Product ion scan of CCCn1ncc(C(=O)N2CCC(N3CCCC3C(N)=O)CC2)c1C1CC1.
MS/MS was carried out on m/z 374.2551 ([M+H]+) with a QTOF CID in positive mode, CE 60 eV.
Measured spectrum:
dominant | 107.061,80.050,149.107
intermediate | 135.056,177.103
minor | 110.097,108.045
